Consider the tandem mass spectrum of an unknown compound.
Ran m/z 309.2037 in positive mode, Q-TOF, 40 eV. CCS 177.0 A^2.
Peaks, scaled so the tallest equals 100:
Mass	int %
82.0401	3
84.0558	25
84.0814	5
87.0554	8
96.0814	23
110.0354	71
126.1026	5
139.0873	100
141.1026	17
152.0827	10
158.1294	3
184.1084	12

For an [M+H]+ ion, the uncharged species has mass 309.2037 - 1.0073 = 308.1964 Da.
Exam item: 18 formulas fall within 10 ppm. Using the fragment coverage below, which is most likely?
C14H24N6O2 +1.1 ppm, 100%
C11H25FN6O3 -2.6 ppm, 69%
C14H29FN2O2S +9.9 ppm, 67%
Formula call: C14H24N6O2 | +1.1 ppm | RDBE 6
Key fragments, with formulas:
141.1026 C7H13N2O+, loss of C7H12N4O
139.0873 C7H11N2O+, loss of C7H14N4O
110.0354 C4H4N3O+, loss of C10H21N3O
96.0814 C6H10N+, loss of C8H15N5O2
84.0558 C3H6N3+, loss of C11H19N3O2
Here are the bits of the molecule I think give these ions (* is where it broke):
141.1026 *C1CCN(CC(N)=O)CC1
139.0873 *C1CCN(CC(N)=O)CC1
110.0354 *C(=O)Nc1ccnn1*
96.0814 *CN1CCC(*)CC1
All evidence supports C14H24N6O2 with the connectivity CC(C)n1nccc1NC(=O)NC1CCN(CC(N)=O)CC1.
